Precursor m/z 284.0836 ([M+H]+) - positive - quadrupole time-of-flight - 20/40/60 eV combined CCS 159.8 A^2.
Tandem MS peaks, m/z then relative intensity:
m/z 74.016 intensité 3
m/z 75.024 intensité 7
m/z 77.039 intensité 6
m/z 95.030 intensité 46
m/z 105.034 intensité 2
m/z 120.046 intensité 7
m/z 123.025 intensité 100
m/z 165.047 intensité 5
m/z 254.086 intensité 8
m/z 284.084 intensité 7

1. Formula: C15H10FN3O2
2. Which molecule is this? 4-fluoro-N-(4-phenyl-1,2,5-oxadiazol-3-yl)benzamide
3. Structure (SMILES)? O=C(Nc1nonc1-c1ccccc1)c1ccc(F)cc1
